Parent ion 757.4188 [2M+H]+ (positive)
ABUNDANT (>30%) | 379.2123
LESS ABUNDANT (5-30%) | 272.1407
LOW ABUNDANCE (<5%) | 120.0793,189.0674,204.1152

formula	C22H26N4O2
fragments	379.2123 C22H27N4O2+, 272.1407 C15H18N3O2+
smiles	c1(NC2CCN(C(=O)c3ccnc(NC(=O)C4CC4)c3)CC2)cccc(C)c1
instrument	Bruker timsTOF Pro 2
collision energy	40 eV
ccs	282.1
